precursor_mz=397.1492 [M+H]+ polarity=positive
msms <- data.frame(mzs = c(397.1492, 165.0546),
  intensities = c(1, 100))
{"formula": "C18H19F3N4O3", "precursor_ion": "C18H20F3N4O3+", "groups": "amide; methoxy; benzene ring; piperazine; trifluoromethyl", "smiles": "COc1cccc(C(=O)N2CCN(c3ccc(C(F)(F)F)nn3)CC2)c1OC", "instrument": "Orbitrap ID-X", "collision_energy": "NCE 20%"}
